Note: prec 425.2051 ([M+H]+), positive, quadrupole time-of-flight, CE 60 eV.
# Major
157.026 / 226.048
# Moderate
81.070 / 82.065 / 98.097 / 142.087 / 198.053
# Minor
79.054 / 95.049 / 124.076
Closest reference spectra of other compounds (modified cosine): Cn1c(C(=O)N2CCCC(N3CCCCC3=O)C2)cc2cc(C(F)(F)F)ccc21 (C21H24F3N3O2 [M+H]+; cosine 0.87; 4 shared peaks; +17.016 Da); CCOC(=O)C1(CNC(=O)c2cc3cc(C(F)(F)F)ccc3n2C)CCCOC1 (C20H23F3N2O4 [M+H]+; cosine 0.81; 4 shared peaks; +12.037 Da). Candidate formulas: C22H27F3N2O3 (+1.1 ppm), C19H28F4N2O4 (-1.6 ppm), C18H32O11 (+7.9 ppm), C17H34Cl2N6S (+8.4 ppm); 131 CHNOPSFCl formulas within 10 ppm. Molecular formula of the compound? C22H27F3N2O3. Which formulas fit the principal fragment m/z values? 226.048 C11H7F3NO+, 198.053 C10H7F3N+, 142.087 C7H12NO2+, 98.097 C6H12N+, 82.065 C5H8N+, 81.070 C6H9+. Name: tert-butyl 4-methyl-1-[1-methyl-5-(trifluoromethyl)-1H-indole-2-carbonyl]piperidine-4-carboxylate. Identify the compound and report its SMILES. Cn1c(C(=O)N2CCC(C)(C(=O)OC(C)(C)C)CC2)cc2cc(C(F)(F)F)ccc21.
